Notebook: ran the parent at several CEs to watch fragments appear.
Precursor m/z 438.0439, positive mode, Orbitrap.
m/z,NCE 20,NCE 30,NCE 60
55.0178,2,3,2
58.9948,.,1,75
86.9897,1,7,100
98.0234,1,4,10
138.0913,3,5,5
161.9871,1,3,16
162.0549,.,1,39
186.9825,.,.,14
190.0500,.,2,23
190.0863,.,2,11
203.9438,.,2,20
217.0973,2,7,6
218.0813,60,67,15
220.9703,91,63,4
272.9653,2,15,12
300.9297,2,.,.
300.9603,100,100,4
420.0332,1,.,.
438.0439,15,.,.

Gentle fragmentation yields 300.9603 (C11H7Cl2N2O2S+) as the main ion, while stronger fragmentation makes 86.9897 (C3H3OS+) the main ion.
1. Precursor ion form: [M+H]+
2. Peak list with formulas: 300.9603 C11H7Cl2N2O2S+, 272.9653 C10H7Cl2N2OS+, 220.9703 C7H7Cl2N2S+, 218.0813 C12H12NO3+, 203.9438 C7H4Cl2NS+, 190.0863 C11H12NO2+, 190.0500 C10H8NO3+, 186.9825 C7H5Cl2N2+
3. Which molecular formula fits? C19H17Cl2N3O3S
4. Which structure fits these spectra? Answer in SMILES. CCOc1ccc(NC(=O)C2CC(=O)N=C(Nc3ccc(Cl)c(Cl)c3)S2)cc1
